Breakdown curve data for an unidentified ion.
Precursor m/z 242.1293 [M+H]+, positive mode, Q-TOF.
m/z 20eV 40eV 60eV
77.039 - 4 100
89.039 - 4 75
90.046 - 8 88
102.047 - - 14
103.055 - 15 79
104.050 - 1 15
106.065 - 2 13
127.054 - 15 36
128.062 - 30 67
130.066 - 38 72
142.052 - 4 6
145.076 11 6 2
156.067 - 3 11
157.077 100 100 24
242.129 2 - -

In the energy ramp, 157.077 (C10H9N2+) starts as the base peak and 77.039 (C6H5+) ends as it.
1. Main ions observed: 157.077 C10H9N2+; 156.067 C10H8N2+; 145.076 C9H9N2+; 130.066 C9H8N+; 106.065 C7H8N+; 104.050 C7H6N+; 90.046 C7H6+; 89.039 C7H5+
2. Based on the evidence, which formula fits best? C14H15N3O
3. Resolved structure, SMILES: O=C(NCc1ccc(-n2cccn2)cc1)C1CC1
4. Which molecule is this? N-{[4-(1H-pyrazol-1-yl)phenyl]methyl}cyclopropanecarboxamide
